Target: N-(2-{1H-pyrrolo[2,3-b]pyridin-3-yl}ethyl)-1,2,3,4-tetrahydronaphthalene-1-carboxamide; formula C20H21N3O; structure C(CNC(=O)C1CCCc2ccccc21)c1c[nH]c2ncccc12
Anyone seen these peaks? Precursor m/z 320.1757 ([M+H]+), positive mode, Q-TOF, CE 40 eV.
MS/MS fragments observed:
91.0549  7% (C7H7+) / 104.0505  2% (C7H6N+) / 116.0631  2% (C9H8+) / 119.0607  2% (C7H7N2+) / 129.0703  2% (C10H9+) / 131.0864  71% (C10H11+) / 132.0693  7% (C8H8N2+) / 145.0769  100% (C9H9N2+) / 162.1034  24% (C9H12N3+)
CCS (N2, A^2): 172.3
